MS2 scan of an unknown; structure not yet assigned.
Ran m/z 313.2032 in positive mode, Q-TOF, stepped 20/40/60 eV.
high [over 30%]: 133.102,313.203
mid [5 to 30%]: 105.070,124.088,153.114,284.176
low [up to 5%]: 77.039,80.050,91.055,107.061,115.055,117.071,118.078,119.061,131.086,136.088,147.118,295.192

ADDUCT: [M+H]+
FORMULA: C18H24N4O
SMILES: Cc1cc(C)c(CC(=O)Nc2cn[nH]c2C2CCNC2)c(C)c1
NAME: N-[5-(pyrrolidin-3-yl)-1H-pyrazol-4-yl]-2-(2,4,6-trimethylphenyl)acetamide
